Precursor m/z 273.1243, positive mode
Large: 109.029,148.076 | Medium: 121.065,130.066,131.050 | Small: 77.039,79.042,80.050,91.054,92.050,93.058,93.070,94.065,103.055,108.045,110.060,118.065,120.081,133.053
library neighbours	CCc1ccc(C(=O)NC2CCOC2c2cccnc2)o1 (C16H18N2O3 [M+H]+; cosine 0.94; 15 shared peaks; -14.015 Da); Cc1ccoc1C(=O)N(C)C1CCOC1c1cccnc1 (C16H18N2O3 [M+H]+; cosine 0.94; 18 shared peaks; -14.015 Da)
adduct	[M+H]+
formula	C15H16N2O3
smiles	Cc1occc1C(=O)NC1CCOC1c1cccnc1
instrument	Bruker timsTOF Pro 2
collision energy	40 eV
ccs	165.9
